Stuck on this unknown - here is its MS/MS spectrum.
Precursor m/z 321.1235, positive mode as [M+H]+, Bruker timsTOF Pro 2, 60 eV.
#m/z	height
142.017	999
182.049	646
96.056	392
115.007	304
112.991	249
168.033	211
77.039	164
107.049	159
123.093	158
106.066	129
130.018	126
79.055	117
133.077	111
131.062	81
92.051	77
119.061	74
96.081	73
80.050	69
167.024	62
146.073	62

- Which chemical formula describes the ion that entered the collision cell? C14H18ClN6O+
- Give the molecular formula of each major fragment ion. 182.049 C8H9ClN3+, 142.017 C5H5ClN3+, 115.007 C4H4ClN2+, 112.991 C4H2ClN2+, 96.056 C4H6N3+
- What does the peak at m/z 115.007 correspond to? C4H4ClN2+
- Fragment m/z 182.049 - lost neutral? C6H9N3O
- Which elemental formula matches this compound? C14H17ClN6O
- Double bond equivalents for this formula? 9
- Substructures: amide; piperidine; pyrazole; pyrimidine; aryl chloride
- Structure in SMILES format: [nH]1cc(NC(C)=O)c(C2CCCN(c3ncc(Cl)cn3)C2)n1
